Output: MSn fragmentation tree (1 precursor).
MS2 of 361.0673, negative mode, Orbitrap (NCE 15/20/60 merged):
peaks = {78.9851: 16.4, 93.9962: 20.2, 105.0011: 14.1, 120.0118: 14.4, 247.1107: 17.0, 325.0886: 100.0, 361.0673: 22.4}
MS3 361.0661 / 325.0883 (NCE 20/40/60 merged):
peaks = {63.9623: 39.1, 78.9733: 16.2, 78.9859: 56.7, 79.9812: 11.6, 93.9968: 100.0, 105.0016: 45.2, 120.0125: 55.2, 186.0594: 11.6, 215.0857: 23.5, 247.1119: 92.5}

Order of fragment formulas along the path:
C11H22ClN2O5S2-, minus ClH gives C11H21N2O5S2-
Which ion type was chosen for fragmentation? [M+Cl]-
MolecularFormula: C11H22N2O5S2
Identify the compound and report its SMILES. S(C)(=O)(=O)N1CCC(CNS(=O)(=O)C2CC2)(OC)CC1
